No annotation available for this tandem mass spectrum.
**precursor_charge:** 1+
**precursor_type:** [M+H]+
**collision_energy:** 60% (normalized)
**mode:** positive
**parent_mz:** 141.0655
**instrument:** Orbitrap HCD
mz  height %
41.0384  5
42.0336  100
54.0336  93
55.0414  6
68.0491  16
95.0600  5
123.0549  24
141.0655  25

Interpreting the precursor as [M+H]+ gives M = 141.0655 - 1.0073, i.e. 140.0582 Da.
Candidate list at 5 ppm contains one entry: C6H8N2O2 (-2.5 ppm, RDBE 4).
MS2 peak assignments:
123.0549 C6H7N2O+, loss of water (H2O)
95.0600 C5H7N2+, loss of formic acid (or H2O + CO) (CH2O2)
Fragment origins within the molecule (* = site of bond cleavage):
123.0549 *C(=O)c1nn(C)cc1C
95.0600 *c1nn(C)cc1C
So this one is 1,4-Dimethyl-1H-pyrazole-3-carboxylic acid, C6H8N2O2, with SMILES Cc1cn(C)nc1C(=O)O.
